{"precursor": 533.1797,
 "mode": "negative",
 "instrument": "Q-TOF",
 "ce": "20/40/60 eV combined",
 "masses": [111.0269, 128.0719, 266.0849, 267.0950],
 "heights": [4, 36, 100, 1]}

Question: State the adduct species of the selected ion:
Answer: [2M-H]-
Question: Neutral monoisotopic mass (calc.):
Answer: 267.0929
Question: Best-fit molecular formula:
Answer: C13H17NO3S
Question: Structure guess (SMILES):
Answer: c1(C(C)C(=O)N2CCC(C)(C(=O)O)C2)cccs1
